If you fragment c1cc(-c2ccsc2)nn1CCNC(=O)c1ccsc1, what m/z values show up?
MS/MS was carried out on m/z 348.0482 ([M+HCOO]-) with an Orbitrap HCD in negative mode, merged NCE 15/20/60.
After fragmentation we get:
S [over 30%]: [44.998, 149.018 [C7H5N2S-], 302.043 [C14H12N3OS2-]]
